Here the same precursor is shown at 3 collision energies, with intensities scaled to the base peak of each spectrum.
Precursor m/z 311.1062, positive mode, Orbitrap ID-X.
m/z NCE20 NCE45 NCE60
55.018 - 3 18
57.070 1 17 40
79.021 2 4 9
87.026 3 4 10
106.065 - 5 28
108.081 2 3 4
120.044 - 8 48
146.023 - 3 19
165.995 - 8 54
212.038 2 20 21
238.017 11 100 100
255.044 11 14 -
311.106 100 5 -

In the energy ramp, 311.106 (C14H19N2O4S+) starts as the base peak and 238.017 (C10H8NO4S+) ends as it.
How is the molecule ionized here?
[M+H]+
Fragment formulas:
255.044 C10H11N2O4S+; 238.017 C10H8NO4S+; 212.038 C9H10NO3S+; 165.995 C7H4NO2S+; 146.023 C8H4NO2+; 120.044 C7H6NO+; 106.065 C7H8N+; 57.070 C4H9+
Neutral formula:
C14H18N2O4S
Structure, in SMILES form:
CC(C)CNC(=O)c1cccc(N2C(=O)CCS2(=O)=O)c1
